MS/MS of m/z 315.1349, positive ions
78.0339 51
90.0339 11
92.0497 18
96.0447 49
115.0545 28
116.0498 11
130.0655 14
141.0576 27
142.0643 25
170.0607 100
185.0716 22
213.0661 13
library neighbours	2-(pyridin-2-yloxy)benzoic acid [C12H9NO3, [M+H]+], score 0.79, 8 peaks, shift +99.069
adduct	[M+H]+
candidate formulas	C10H24ClN4O3P (+0.5 ppm), C13H25F2O2PS (-1.5 ppm), C17H18N2O4 (+3.1 ppm); 48 CHNOPSFCl formulas within 10 ppm
formula	C17H18N2O4
precursor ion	C17H19N2O4+
rdbe	10
smiles	CC(C)(CC(=O)Nc1cccc(Oc2ccccn2)c1)C(=O)O
instrument	Bruker timsTOF Pro 2
collision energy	60 eV
ccs	172.2
